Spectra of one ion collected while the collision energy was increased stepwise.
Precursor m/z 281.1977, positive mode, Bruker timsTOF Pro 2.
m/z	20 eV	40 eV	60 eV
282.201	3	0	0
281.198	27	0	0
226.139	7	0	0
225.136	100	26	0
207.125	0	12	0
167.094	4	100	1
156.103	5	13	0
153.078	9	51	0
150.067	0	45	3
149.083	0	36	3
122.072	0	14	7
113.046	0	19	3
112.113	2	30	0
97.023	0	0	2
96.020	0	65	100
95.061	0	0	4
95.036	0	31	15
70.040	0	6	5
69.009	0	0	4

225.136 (C10H17N4O2+) rules the low-energy spectrum, and 96.020 (C3H2N3O+) rules the high-energy one.
Give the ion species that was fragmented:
[M+H]+
What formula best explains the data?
C14H24N4O2
Please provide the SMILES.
CC1COC(C)(C)CN1C(=O)c1ncn(C(C)(C)C)n1
